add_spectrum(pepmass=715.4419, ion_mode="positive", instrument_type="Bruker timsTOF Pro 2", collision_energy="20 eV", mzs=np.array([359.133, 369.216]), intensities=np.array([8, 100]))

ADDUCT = [2M+Na]+
FORMULA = C20H30N2O3
